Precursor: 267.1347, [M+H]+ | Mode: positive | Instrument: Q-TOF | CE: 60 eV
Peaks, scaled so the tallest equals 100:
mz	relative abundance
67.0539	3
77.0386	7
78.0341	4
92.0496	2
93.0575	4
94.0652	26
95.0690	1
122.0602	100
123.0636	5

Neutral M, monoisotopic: 266.1267
Deduce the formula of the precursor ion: C13H19N2O4+
Peak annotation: 122.0602 C7H8NO+; 94.0652 C6H8N+; 93.0575 C6H7N+; 78.0341 C5H4N+; 77.0386 C6H5+; 67.0539 C5H7+
What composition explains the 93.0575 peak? C6H7N+
Lost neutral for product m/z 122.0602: C6H11NO3
Write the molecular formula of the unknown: C13H18N2O4
Hydrogen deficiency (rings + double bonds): 6
Contained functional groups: carboxylic acid; amide; morpholine
Translate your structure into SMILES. Cc1ccc(C(=O)N2CCOCC2CC(=O)O)n1C
